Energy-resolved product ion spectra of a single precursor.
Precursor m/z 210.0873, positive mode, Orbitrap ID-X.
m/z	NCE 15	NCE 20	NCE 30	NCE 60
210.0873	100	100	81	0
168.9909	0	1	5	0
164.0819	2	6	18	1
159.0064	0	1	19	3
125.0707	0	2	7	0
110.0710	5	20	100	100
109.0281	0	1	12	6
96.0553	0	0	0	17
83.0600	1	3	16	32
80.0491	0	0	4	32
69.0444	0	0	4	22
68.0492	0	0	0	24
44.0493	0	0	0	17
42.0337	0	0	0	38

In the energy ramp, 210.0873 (C9H12N3O3+) starts as the base peak and 110.0710 (C5H8N3+) ends as it.
How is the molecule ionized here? [M+H]+. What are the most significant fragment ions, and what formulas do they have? 164.0819 C8H10N3O+; 110.0710 C5H8N3+; 96.0553 C4H6N3+; 83.0600 C4H7N2+; 69.0444 C3H5N2+; 68.0492 C4H6N+; 44.0493 C2H6N+; 42.0337 C2H4N+. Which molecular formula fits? C9H11N3O3. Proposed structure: Cn1cc(N2CC(C(=O)O)CC2=O)cn1. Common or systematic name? 1-(1-methyl-1H-pyrazol-4-yl)-5-oxopyrrolidine-3-carboxylic acid.
